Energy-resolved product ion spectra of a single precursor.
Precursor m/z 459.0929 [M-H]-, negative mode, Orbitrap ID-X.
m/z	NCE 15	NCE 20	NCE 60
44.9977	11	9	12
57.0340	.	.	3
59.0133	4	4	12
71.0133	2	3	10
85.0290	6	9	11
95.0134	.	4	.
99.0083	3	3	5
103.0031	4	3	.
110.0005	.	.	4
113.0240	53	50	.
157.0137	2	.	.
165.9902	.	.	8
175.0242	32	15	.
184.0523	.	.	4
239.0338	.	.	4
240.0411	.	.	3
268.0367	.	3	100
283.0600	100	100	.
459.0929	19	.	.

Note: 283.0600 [C16H11O5-] is the top peak at low CE, replaced by 268.0367 [C15H8O5-] once the energy is high.
Product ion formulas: 283.0600 C16H11O5-, 268.0367 C15H8O5-, 175.0242 C6H7O6-, 113.0240 C5H5O3-, 85.0290 C4H5O2-, 71.0133 C3H3O2-, 59.0133 C2H3O2-, 44.9977 CHO2-. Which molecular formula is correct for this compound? C22H20O11. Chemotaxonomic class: Flavonoid glycosides. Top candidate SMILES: COc1c(OC2OC(C(=O)O)C(O)C(O)C2O)cc2oc(-c3ccccc3)cc(=O)c2c1O. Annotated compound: oroxylin A glucuronide. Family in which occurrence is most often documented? Lamiaceae.
